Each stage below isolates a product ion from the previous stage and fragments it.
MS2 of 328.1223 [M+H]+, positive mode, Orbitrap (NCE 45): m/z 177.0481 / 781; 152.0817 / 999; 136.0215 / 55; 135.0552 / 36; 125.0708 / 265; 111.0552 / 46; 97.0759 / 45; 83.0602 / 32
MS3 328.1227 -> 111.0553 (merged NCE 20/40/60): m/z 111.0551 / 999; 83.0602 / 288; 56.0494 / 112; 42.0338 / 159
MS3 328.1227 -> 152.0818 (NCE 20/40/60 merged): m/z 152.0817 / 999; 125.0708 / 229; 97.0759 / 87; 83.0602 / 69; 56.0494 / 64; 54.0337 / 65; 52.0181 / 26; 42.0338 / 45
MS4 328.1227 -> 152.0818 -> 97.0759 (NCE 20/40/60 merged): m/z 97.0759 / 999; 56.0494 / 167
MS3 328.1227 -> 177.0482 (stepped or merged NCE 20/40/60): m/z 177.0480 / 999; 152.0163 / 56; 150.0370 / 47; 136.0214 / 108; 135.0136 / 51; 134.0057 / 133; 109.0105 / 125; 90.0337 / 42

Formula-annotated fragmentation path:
C16H18N5OS+ -(C11H11N3S)-> C5H7N2O+
C16H18N5OS+ -(C9H8N2S)-> C7H10N3O+ -(C2HNO)-> C5H9N2+
C16H18N5OS+ -(C7H9N3O)-> C9H9N2S+
formula: C16H17N5OS
smiles: c12ccccc1snc2N1CCN(c2nccnc2OC)CC1
